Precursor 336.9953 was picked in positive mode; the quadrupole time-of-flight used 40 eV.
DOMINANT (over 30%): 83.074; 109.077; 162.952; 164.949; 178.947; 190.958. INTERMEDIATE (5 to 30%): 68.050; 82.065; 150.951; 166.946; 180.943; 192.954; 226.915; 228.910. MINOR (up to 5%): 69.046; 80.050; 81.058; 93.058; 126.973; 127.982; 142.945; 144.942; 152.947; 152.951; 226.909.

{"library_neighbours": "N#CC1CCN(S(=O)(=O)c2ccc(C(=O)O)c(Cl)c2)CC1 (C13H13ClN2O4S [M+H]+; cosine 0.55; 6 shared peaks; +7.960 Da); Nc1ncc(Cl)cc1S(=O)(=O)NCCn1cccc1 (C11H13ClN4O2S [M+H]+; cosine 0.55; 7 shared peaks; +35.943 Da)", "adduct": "[M+H]+", "neutral_mass": "335.9902", "formula": "C12H11Cl2FN2O2S", "fragments": "226.915 C6H2Cl2FO2S+, 162.952 C6H2Cl2F+, 83.074 C5H9N+, 82.065 C5H8N+, 68.050 C4H6N+", "groups": "nitrile; sulfonamide; benzene ring; piperidine; aryl fluoride; aryl chloride", "smiles": "N#CC1CCN(S(=O)(=O)c2ccc(Cl)c(F)c2Cl)CC1"}
